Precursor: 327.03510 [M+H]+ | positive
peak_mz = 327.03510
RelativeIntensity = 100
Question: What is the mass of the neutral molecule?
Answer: 326.0281
Question: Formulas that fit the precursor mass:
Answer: C7H15Cl2F2N4O2P (+0.2 ppm), C17H11ClN2OS (-0.7 ppm), C14H14O5S2 (-1.4 ppm), C18H12ClO2P (+4.5 ppm); 50 CHNOPSFCl formulas within 5 ppm
Question: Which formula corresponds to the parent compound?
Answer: C17H11ClN2OS
Question: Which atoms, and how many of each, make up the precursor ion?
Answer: C17H12ClN2OS+
Question: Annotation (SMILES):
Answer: c12ccccc1[nH]c(Cc1csc3ccc(Cl)cc13)nc2=O
Question: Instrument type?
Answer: Orbitrap ID-X
Question: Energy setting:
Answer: 20% (normalized)
